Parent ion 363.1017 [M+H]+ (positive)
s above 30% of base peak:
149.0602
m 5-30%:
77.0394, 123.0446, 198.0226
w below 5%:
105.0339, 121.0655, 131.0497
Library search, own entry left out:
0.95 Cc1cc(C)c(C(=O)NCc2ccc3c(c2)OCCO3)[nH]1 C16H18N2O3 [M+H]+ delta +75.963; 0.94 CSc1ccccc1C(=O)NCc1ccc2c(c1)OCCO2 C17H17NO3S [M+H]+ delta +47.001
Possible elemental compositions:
C17H18N2O5S (+2.2 ppm), C11H23ClN2O7S (+8.2 ppm), C20H12F2N4O (-9.6 ppm); 122 CHNOPSFCl formulas within 10 ppm
Write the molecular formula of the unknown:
C17H18N2O5S
Interpreted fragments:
198.0226 C8H8NO3S+; 149.0602 C9H9O2+; 123.0446 C7H7O2+; 121.0655 C8H9O+; 77.0394 C6H5+
Detected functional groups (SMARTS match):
amide; sulfonamide; benzene ring
Top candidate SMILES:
Cc1ccc(S(N)(=O)=O)cc1C(=O)NCc1ccc2c(c1)OCCO2
Instrument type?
Bruker timsTOF Pro 2
Energy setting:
20/40/60 eV combined
CCS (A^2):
191.2
